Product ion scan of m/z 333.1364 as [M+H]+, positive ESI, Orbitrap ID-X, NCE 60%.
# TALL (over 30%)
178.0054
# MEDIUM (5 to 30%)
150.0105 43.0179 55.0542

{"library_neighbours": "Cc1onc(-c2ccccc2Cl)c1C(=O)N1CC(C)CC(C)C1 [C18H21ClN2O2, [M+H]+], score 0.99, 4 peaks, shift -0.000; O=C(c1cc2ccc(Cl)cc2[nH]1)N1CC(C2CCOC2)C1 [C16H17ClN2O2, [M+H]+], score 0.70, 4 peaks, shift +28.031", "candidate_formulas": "C18H21ClN2O2 (-0.1 ppm), C17H21N2O3P (+0.4 ppm), C13H21ClF4N2O (+3.8 ppm), C10H19F3N4O5 (-4.9 ppm); 29 CHNOPSFCl formulas within 5 ppm", "formula": "C18H21ClN2O2", "rdbe": "9", "name": "1-{[3-(2-chlorophenyl)-5-methyl-4-isoxazolyl]carbonyl}-2,6-dimethylpiperidine", "smiles": "Cc1onc(-c2ccccc2Cl)c1C(=O)N1C(C)CCCC1C"}
